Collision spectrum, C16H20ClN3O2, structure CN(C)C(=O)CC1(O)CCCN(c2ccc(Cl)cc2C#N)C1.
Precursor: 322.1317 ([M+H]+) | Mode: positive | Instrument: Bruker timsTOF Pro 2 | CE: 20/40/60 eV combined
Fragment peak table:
TALL: 231.0692 [C13H12ClN2+]; 304.1216 [C16H19ClN3O+]
MEDIUM: 140.1077 [C8H14NO+]; 195.0924 [C13H11N2+]; 196.0995 [C13H12N2+]; 215.0388 [C12H8ClN2+]; 216.0454; 322.1318 [C16H21ClN3O2+]
